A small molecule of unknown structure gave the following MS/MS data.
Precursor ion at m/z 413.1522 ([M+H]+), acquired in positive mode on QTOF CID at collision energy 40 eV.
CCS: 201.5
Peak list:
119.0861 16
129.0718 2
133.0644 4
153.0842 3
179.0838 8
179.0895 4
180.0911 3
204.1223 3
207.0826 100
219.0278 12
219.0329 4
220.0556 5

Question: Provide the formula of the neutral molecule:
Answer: C22H24N2O4S
Question: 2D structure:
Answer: O=S(C)(=O)N1CCC(C(=O)NC(c2ccccc2)c2cc3ccccc3o2)CC1
Question: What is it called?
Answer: N-[(1-benzofuran-2-yl)(phenyl)methyl]-1-methanesulfonylpiperidine-4-carboxamide
